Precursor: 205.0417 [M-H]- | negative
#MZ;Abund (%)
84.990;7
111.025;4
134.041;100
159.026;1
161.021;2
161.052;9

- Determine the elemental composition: C10H7FN2O2
- SMILES: O=C(O)c1c(F)cccc1-n1cccn1
- Which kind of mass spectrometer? Orbitrap ID-X
- Collision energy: NCE 20%
